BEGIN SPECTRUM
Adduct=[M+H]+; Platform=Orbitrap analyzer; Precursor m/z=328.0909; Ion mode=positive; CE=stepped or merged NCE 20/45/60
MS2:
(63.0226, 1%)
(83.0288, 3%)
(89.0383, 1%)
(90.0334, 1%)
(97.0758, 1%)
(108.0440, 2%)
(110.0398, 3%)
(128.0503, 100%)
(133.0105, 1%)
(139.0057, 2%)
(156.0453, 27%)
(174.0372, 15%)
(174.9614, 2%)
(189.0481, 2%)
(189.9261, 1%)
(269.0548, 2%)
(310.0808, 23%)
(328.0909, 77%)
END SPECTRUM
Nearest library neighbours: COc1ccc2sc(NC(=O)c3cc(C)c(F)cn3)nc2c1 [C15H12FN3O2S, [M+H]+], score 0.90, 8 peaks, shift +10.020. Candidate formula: C17H14FN3OS. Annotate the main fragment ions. 310.0808 C17H13FN3S+; 174.0372 C10H8NS+; 110.0398 C6H5FN+. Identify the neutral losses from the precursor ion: H2O (water) to 310.0808. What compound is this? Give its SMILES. Cc1nc(-c2cccc(NC(=O)c3cc(C)c(F)cn3)c2)cs1.
